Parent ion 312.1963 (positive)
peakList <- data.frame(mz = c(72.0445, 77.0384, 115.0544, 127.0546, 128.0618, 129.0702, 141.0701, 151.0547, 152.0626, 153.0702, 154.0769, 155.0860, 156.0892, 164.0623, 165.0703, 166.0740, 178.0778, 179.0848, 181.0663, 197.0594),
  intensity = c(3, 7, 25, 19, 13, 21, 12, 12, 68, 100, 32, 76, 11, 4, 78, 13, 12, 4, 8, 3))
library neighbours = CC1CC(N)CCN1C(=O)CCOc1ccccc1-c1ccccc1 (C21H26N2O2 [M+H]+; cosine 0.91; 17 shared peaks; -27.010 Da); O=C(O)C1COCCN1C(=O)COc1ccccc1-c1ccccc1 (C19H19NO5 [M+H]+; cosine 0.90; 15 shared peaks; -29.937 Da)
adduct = [M+H]+
formula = C20H25NO2
diagnostic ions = 77.0384 = phenyl
smiles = CCC(C)(C)NC(=O)CCOc1ccccc1-c1ccccc1
instrument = Bruker timsTOF Pro 2
collision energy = 60 eV
ccs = 176.4
